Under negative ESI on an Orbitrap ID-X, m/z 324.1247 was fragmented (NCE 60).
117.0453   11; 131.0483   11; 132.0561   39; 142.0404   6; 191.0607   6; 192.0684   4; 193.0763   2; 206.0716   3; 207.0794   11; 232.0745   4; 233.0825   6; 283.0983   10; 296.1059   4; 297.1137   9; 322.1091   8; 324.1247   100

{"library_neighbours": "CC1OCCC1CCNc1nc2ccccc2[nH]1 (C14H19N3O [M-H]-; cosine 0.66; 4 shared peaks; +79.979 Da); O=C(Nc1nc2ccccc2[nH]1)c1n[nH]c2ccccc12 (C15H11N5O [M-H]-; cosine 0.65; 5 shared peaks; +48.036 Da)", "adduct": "[M-H]-", "formula": "C20H15N5", "fragments": "207.0794 C13H9N3-; 192.0684 C13H8N2-; 191.0607 C13H7N2-; 132.0561 C7H6N3-; 131.0483 C7H5N3-; 117.0453 C7H5N2-", "smiles": "c1cc(Nc2nc3ccccc3[nH]2)cc(-c2nc3ccccc3[nH]2)c1"}
